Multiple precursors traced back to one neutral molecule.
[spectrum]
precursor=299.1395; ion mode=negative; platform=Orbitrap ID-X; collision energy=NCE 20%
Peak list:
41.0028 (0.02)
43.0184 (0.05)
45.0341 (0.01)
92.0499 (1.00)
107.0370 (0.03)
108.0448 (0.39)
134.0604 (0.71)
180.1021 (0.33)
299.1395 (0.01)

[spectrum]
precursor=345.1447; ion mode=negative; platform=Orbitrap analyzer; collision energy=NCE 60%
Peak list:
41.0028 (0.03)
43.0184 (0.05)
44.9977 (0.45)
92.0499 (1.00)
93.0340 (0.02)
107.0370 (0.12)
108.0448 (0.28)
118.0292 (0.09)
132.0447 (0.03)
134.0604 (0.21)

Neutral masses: 300.1468 from 299.1395 as [M-H]-; 300.1465 from 345.1447 as [M+HCOO]-.
formula: C17H20N2O3
fragments: from the [M-H]- precursor, 180.1021 C10H14NO2-; 134.0604 C8H8NO-; 108.0448 C6H6NO-; 92.0499 C6H6N-; 43.0184 C2H3O-
smiles: CCOCCOc1ccccc1NC(=O)Nc1ccccc1
